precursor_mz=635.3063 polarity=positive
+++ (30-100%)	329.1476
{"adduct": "[2M+Na]+", "formula": "C16H22N2O4", "fragments": "329.1476 C16H22N2NaO4+", "instrument": "Bruker timsTOF Pro 2", "collision_energy": "20 eV", "ccs": "245.0"}
